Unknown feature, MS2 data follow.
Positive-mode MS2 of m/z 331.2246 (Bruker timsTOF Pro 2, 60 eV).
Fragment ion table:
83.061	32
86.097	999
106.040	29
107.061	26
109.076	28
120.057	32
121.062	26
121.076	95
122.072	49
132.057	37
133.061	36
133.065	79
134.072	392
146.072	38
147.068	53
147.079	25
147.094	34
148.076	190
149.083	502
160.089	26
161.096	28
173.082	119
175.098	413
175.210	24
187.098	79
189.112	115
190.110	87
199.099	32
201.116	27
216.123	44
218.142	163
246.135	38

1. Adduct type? [M+H]+
2. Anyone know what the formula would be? C17H26N6O
3. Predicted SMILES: Cc1cn2nc(NC3CCN(C(=O)CN(C)C(C)C)C3)ccc2n1
